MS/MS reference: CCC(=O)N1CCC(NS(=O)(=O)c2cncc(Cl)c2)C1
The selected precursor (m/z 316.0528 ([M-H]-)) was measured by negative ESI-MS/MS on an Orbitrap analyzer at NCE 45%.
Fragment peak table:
m/z=63.9620; int=0.46
m/z=64.9698; int=0.46
m/z=86.0607; int=0.49
m/z=111.9956; int=0.32
m/z=127.0064; int=1.00
m/z=139.0873; int=0.45
m/z=168.0330; int=0.25
m/z=175.9573; int=0.48
m/z=190.9683; int=0.90
m/z=196.0642; int=0.39
m/z=260.0260; int=0.34
m/z=316.0525; int=0.29
